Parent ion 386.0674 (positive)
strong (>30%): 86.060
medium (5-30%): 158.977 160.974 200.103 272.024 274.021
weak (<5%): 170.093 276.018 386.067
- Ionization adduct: [M+H]+
- Formula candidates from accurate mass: C16H17Cl2N3O4 (+1.3 ppm), C12H15ClF3N5O2S (+3.7 ppm), C15H20Cl2F2NO2P (+6.4 ppm), C9H22Cl2FN5O2S2 (+6.6 ppm), C14H18F3NO4S2 (-7.3 ppm); 172 CHNOPSFCl formulas within 10 ppm
- What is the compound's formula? C16H17Cl2N3O4
- Fragment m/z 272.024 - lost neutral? C4H6N2O2
- Give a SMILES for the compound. COCc1nc(C2COCCN2C(=O)Cc2c(Cl)cccc2Cl)no1
- Which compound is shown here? 2-(2,6-dichlorophenyl)-1-{3-[5-(methoxymethyl)-1,2,4-oxadiazol-3-yl]morpholin-4-yl}ethan-1-one
- Instrument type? Bruker timsTOF Pro 2
- Energy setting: 20 eV
- Collision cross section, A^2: 183.0
